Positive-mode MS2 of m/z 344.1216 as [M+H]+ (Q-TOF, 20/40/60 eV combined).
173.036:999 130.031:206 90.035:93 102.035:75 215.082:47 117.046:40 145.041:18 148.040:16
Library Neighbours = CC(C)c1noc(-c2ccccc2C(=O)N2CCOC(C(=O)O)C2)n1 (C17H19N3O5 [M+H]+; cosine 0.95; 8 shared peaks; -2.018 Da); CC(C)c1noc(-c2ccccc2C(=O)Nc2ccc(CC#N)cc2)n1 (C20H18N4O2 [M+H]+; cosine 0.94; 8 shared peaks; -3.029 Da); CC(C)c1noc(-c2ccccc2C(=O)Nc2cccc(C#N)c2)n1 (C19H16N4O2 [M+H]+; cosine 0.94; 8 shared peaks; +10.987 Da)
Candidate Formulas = C12H23ClFN3O3S (+3.1 ppm), C18H15F2N3O2 (+3.2 ppm), C8H13F4N9O2 (+4.3 ppm); 71 CHNOPSFCl formulas within 10 ppm
Formula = C18H15F2N3O2
Smiles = CC(C)c1noc(-c2ccccc2C(=O)Nc2ccc(F)cc2F)n1
